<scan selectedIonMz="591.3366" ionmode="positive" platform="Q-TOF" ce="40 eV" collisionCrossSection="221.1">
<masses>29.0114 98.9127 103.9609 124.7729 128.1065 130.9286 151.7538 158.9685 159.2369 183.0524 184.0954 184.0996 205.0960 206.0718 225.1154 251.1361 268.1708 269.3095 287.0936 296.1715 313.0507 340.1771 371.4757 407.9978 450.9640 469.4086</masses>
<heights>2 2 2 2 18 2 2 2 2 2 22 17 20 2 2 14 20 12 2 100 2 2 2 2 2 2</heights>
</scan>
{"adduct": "[2M+H]+", "formula": "C13H21N5O3", "smiles": "C1(=O)C(OC)CCCCN1CC(=O)NCc1cnnn1C"}
